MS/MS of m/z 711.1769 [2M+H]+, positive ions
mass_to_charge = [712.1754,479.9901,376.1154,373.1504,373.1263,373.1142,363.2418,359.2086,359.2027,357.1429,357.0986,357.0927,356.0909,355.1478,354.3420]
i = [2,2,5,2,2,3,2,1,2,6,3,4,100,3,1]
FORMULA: C14H17N3O6S
FRAGMENTS: 356.0909 C14H18N3O6S+
INSTRUMENT: Bruker timsTOF Pro 2
COLLISION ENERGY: 20 eV
CCS: 240.5
